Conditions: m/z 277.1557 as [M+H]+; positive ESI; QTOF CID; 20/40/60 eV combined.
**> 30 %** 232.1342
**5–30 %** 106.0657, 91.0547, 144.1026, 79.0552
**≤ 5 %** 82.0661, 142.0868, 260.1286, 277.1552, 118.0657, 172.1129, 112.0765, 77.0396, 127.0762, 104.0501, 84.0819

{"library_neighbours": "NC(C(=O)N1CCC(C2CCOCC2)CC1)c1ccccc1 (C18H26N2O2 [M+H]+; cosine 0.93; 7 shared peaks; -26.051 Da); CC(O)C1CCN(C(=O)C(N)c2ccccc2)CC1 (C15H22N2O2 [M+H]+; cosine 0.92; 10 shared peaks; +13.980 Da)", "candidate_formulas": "C15H20N2O3 (+3.7 ppm), C15H20F4 (-6.1 ppm), C10H21ClN6O (+6.8 ppm); 14 CHNOPSFCl formulas within 10 ppm", "formula": "C15H20N2O3", "precursor_ion": "C15H21N2O3+", "fragments": "232.1342 C14H18NO2+, 144.1026 C7H14NO2+, 106.0657 C7H8N+, 91.0547 C7H7+, 79.0552 C6H7+", "neutral_losses": "CH3NO (formamide (or NH3 + CO)) to 232.1342", "smiles": "COC(=O)C1CCN(C(=O)C(N)c2ccccc2)CC1"}
